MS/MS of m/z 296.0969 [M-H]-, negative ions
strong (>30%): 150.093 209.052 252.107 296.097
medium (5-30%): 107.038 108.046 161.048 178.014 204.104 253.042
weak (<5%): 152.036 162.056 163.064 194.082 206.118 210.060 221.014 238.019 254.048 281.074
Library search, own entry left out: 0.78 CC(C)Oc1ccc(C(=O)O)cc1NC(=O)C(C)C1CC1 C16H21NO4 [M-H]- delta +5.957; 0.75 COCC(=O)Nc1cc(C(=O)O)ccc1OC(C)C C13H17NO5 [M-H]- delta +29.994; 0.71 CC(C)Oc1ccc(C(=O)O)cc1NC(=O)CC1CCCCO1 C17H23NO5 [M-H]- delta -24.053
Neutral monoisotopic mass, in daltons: 297.1035
Identify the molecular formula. C14H19NO4S
Interpreted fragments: 252.107 C13H18NO2S-; 209.052 C10H11NO2S-; 204.104 C12H14NO2-; 150.093 C9H12NO-; 108.046 C6H6NO-
Molecular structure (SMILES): CSC(C)C(=O)Nc1cc(C(=O)O)ccc1OC(C)C
Instrument: Bruker timsTOF Pro 2
Collision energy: 20 eV
CCS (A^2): 250.6
